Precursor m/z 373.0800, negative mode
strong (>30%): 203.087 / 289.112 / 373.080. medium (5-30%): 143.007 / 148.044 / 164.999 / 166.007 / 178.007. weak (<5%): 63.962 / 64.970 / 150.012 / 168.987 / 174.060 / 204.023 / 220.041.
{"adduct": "[M-H]-", "neutral_mass": "374.0867", "formula": "C16H20ClFN2O3S", "precursor_ion": "C16H19ClFN2O3S-", "groups": "amide, sulfonamide, benzene ring, aryl fluoride, aryl chloride", "smiles": "C(=O)(Cc1c(F)cccc1Cl)N1CC(S(=O)(=O)NC2CCCC2)C1", "instrument": "Bruker timsTOF Pro 2", "collision_energy": "20/40/60 eV combined", "ccs": "189.4"}
